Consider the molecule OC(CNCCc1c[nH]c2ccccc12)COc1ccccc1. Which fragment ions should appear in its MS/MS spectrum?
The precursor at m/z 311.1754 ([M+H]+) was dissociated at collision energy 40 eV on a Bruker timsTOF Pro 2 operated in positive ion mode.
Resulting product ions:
  [115.055]=3
  [117.071]=8
  [127.055]=4
  [132.081]=3
  [143.074]=7
  [144.081]=100
Collision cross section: 170.2
